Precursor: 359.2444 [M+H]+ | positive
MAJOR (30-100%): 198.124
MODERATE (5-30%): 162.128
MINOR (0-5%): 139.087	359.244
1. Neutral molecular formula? C20H30N4O2
2. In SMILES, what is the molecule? CNC(=O)CN1CCC(NC(=O)N2CCC(c3ccccc3)CC2)CC1
3. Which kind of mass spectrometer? Orbitrap ID-X
4. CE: 20% (normalized)
